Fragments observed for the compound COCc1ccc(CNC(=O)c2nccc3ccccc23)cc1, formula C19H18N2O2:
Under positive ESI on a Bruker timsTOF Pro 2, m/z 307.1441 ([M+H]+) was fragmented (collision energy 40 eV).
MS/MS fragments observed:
strong (>30%): 135.0811 105.0705 91.0550
medium (5-30%): 119.0500 103.0550 120.0574 79.0552 128.0500 77.0394 107.0862
weak (<5%): 115.0548
CCS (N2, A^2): 177.2
